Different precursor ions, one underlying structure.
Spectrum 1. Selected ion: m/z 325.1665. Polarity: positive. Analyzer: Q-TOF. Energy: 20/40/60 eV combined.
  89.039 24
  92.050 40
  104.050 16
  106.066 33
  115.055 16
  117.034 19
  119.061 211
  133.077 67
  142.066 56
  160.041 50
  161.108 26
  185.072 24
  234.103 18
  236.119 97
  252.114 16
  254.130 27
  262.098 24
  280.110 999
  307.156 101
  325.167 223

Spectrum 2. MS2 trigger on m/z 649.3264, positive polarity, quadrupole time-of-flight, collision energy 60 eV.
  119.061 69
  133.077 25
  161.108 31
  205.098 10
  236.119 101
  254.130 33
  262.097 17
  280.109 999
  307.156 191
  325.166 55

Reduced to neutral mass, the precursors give 324.1592 from 325.1665 as [M+H]+, 324.1596 from 649.3264 as [2M+H]+.
FORMULA: C18H20N4O2
FRAGMENTS: from the [2M+H]+ precursor, 325.166 C18H21N4O2+, 307.156 C18H19N4O+, 280.109 C16H14N3O2+, 236.119 C15H14N3+, 119.061 C7H7N2+
SMILES: CCNC(=O)c1ccc(C)c(NC(=O)c2ccnc(C3CC3)n2)c1
